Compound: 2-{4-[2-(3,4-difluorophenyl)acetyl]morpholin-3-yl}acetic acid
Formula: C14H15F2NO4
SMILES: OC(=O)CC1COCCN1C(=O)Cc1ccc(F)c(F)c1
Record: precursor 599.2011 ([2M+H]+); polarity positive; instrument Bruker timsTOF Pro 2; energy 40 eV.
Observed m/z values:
strong (>30%): 86.0597 146.0830
medium (5-30%): 202.0502
CCS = 216.6
